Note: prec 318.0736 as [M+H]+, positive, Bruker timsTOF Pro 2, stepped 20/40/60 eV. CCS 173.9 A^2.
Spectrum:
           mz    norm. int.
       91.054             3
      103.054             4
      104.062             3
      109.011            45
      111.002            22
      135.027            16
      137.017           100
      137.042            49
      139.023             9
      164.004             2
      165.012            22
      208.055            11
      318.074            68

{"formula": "C15H15N3OS2", "groups": "amide; thioether; benzene ring; imidazole; thiazole", "smiles": "O=C(Cc1cn2ccsc2n1)NCCSc1ccccc1"}
